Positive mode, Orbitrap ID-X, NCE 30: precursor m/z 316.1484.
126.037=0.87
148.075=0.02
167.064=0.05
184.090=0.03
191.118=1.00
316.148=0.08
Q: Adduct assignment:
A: [M+H]+
Q: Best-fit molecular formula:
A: C17H21N3OS
Q: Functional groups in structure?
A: tertiary amine, pyridine, piperidine, thiazole
Q: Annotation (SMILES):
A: Cc1nc(C)c(CN2CC3CC(C2)c2cccc(=O)n2C3)s1
